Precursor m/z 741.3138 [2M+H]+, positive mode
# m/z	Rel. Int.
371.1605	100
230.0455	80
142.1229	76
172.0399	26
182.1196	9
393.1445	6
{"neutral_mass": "370.1529", "formula": "C20H22N2O5", "rdbe": "11", "smiles": "O=C(OCC(=O)N1CCOC2CCCCC21)c1cc2ccccc2c(=O)[nH]1", "name": "2-(octahydro-2H-1,4-benzoxazin-4-yl)-2-oxoethyl 1-oxo-1,2-dihydroisoquinoline-3-carboxylate", "instrument": "Bruker timsTOF Pro 2", "collision_energy": "40 eV", "ccs": "266.3"}
